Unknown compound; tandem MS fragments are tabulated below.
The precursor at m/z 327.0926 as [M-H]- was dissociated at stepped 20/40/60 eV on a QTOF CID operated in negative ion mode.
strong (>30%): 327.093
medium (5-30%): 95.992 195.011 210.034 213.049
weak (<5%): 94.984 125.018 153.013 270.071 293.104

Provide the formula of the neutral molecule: C16H16N4O2S
Write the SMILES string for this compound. Cn1c(N)c(-c2csc(Cc3ccccc3)n2)c(=O)n(C)c1=O
